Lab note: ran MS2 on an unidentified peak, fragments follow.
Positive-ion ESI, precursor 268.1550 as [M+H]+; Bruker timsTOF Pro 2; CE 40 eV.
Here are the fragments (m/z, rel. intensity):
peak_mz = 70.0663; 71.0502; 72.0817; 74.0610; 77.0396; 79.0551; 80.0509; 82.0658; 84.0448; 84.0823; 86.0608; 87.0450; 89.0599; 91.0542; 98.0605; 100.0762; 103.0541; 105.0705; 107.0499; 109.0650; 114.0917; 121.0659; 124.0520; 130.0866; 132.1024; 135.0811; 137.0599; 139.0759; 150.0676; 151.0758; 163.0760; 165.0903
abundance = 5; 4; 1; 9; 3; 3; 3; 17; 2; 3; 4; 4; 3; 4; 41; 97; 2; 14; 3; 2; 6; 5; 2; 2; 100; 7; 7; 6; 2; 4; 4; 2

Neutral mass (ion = [M+H]+): 268.1550 - 1.0073 = 267.1477 Da.
For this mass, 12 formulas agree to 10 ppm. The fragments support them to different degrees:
C7H21N7O2S -0.1 ppm, 81%
C14H21NO4 +2.5 ppm, 95%
C8H22N5O3P +6.4 ppm, 83%
C7H18FN7O3 +8.3 ppm, 94%
Best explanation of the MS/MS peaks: C14H21NO4 (+2.5 ppm, RDBE 5).
My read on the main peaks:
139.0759 C8H11O2+, loss of C6H11NO2
137.0599 C8H9O2+, loss of C6H13NO2
135.0811 C9H11O+, loss of C5H11NO3
132.1024 C6H14NO2+, loss of C8H8O2
105.0705 C8H9+, loss of C6H13NO4
100.0762 C5H10NO+, loss of C9H12O3
98.0605 C5H8NO+, loss of C9H14O3
82.0658 C5H8N+, loss of C9H14O4
74.0610 C3H8NO+, loss of C11H14O3
Compound: COCC(O)CN1CCOc2cc(OC)ccc2C1; Formula: C14H21NO4
